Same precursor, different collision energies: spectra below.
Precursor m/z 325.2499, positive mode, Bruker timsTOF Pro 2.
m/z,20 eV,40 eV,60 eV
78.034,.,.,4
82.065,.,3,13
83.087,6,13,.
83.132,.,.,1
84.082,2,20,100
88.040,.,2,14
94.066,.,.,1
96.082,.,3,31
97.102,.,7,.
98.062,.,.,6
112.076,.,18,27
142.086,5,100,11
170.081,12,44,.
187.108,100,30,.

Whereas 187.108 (C8H15N2O3+) is the most intense fragment under gentle conditions, 84.082 (C5H10N+) prevails under harsh ones.
Selected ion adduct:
[M+H]+
Product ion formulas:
187.108 C8H15N2O3+; 170.081 C8H12NO3+; 142.086 C7H12NO2+; 112.076 C6H10NO+; 96.082 C6H10N+; 88.040 C3H6NO2+; 84.082 C5H10N+; 83.087 C6H11+
So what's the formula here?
C18H32N2O3
Output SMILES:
CC1CCC(C(C)C)C(OCC(=O)N2CCC(C(N)=O)CC2)C1
